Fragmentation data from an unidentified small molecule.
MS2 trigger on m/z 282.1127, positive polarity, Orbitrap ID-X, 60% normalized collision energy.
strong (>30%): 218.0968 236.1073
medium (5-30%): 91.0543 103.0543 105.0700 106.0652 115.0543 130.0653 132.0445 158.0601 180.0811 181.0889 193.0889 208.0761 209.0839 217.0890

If [M+H]+ is correct, the neutral compound is 282.1127 - 1.0073 = 281.1054 Da.
Formula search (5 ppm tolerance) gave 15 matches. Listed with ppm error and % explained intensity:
C8H17FN5O3P +0.4 ppm, 90%
C17H15NO3 +0.8 ppm, 100%
C9H16F5NO3 +1.4 ppm, 55%
C7H13F2N7O3 +2.2 ppm, 94%
C11H16N5O2P +4.5 ppm, 48%
With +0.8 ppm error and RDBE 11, C17H15NO3 fits the fragments better than the alternatives.
What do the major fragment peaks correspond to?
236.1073 C16H14NO+, loss of formic acid (or H2O + CO) (CH2O2)
218.0968 C16H12N+, loss of CH4O3
217.0890 C16H11N+, loss of CH5O3
181.0889 C13H11N+, loss of C4H5O3
180.0811 C13H10N+, loss of C4H6O3
158.0601 C10H8NO+, loss of C7H8O2
115.0543 C9H7+, loss of C8H9NO3
106.0652 C7H8N+, loss of C10H8O3
91.0543 C7H7+, loss of C10H9NO3; benzyl/tropylium
Fragment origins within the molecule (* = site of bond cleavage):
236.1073 *C(C)c1ccc(N2Cc3ccccc3C2=O)cc1
91.0543 *Cc1ccccc1*
The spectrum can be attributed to indoprofen, C17H15NO3, CC(C(=O)O)c1ccc(N2Cc3ccccc3C2=O)cc1.
Name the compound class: Phenylpropanoids and polyketides / Phenylpropanoic acids
